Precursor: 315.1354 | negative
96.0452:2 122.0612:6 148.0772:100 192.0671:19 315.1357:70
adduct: [M-H]-
candidate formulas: C17H20N2O4 (+1.2 ppm), C10H17FN8O3 (+6.0 ppm), C10H25FN4O2S2 (+7.5 ppm); 46 CHNOPSFCl formulas within 10 ppm
formula: C17H20N2O4
groups: carboxylic acid; amide; benzene ring
name: 4-(2-{[1-(3,5-dimethyl-1,2-oxazol-4-yl)ethyl]carbamoyl}ethyl)benzoic acid
smiles: Cc1noc(C)c1C(C)NC(=O)CCc1ccc(C(=O)O)cc1
instrument: Bruker timsTOF Pro 2
collision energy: 20/40/60 eV combined
ccs: 178.5
